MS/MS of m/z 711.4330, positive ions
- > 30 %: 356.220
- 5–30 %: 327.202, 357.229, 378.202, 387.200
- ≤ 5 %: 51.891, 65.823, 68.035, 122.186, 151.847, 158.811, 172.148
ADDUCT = [2M+H]+
NEUTRAL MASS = 355.2121
FORMULA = C18H25N7O
FRAGMENTS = 356.220 C18H26N7O+
SMILES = Cc1c(C2CNCC2C(=O)N2CCN(c3cnccn3)CC2)cnn1C
NAME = 2-{4-[(3R,4S)-4-(1,5-dimethyl-1H-pyrazol-4-yl)pyrrolidine-3-carbonyl]piperazin-1-yl}pyrazine
INSTRUMENT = Bruker timsTOF Pro 2
COLLISION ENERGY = 20/40/60 eV combined
CCS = 270.4
